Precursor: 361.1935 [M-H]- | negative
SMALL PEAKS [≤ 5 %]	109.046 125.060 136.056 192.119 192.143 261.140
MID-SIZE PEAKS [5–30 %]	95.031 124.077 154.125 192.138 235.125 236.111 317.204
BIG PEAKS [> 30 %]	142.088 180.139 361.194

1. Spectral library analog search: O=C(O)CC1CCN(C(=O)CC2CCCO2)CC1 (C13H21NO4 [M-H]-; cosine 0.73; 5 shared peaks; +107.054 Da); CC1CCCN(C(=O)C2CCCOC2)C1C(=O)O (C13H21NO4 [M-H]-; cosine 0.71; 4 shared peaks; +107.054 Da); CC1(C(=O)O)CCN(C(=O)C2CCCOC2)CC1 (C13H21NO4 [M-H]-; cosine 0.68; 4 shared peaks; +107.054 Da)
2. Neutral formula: C20H27FN2O3
3. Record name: 4-{1-[(3-fluorophenyl)methyl]piperidine-3-amido}cyclohexane-1-carboxylic acid
4. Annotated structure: C(=O)(NC1CCC(C(=O)O)CC1)C1CCCN(Cc2cccc(F)c2)C1
5. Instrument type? Bruker timsTOF Pro 2
6. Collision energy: 40 eV
7. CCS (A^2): 188.1
